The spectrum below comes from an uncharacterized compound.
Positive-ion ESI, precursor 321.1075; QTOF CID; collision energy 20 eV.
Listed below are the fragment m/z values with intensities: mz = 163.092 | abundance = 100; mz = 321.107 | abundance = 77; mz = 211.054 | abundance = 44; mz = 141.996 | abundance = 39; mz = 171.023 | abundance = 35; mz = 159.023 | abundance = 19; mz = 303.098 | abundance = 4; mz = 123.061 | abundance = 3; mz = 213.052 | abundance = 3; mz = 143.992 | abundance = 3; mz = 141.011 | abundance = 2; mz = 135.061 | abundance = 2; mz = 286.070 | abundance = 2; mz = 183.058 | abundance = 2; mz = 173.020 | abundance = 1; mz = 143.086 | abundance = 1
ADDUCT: [M+H]+
NEUTRAL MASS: 320.0995
FRAGMENTS: 303.098 C16H16FN2OS+; 211.054 C9H11N2O2S+; 163.092 C11H12F+; 141.996 C5H4NO2S+; 123.061 C8H8F+
NEUTRAL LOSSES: H2O (water) to 303.098
FORMULA: C16H17FN2O2S
GROUPS: amide, alcohol, benzene ring, pyrrolidine, thiazole, aryl fluoride
SMILES: Cc1cc(F)ccc1C1CCCN1C(=O)c1csc(CO)n1
